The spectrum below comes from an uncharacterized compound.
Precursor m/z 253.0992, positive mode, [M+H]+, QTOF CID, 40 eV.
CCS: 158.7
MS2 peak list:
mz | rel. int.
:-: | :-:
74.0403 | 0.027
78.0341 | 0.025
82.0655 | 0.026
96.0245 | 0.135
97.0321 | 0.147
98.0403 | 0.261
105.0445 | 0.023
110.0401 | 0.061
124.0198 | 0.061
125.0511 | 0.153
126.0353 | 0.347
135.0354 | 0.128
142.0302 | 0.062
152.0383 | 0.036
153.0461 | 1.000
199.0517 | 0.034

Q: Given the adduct [M+H]+, what is the neutral mass? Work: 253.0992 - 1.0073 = 252.0919 Da.
Neutral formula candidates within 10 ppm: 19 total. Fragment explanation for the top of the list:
C12H13FN2O3 +3.6 ppm, 100%
C8H12N8S +5.4 ppm, 64%
C6H14FN6O2P +7.7 ppm, 97%
C15H12N2O2 +8.1 ppm, 64%
Chosen: C12H13FN2O3. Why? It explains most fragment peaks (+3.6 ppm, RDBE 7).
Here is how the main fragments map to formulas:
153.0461 C7H6FN2O+, loss of C5H8O2
152.0383 C7H5FN2O+, loss of C5H9O2
135.0354 C7H4FN2+, loss of C5H10O3
126.0353 C6H5FNO+, loss of C6H9NO2
125.0511 C6H6FN2+, loss of C6H8O3
124.0198 C6H3FNO+, loss of C6H11NO2
98.0403 C5H5FN+, loss of C7H9NO3
97.0321 C5H4FN+, loss of C7H10NO3
96.0245 C5H3FN+, loss of C7H11NO3
Fragment-to-structure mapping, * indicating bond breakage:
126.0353 *C(=O)c1cncc(F)c1
124.0198 *C(=O)c1cncc(F)c1
98.0403 *c1cncc(F)c1
97.0321 *c1cncc(F)c1
Confirmed: O=C(O)CN(CC1CC1)C(=O)c1cncc(F)c1 (C12H13FN2O3).
